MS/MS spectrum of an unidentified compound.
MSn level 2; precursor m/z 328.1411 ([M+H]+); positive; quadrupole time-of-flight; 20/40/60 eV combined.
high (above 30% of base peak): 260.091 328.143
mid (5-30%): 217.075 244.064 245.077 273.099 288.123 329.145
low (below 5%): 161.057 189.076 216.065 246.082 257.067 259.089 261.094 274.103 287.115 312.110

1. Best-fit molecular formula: C16H17N5O3
2. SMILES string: CCCc1nc2c3cc(OC)c(OC)cc3n(CC#N)c(=O)n2n1
